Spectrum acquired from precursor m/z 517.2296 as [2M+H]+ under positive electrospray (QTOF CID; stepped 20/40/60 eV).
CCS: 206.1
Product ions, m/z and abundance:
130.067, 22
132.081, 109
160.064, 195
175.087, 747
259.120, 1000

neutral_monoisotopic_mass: 258.1117
So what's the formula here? C13H14N4O2
Output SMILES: Cc1noc(CNc2cccc3c2CCNC3=O)n1
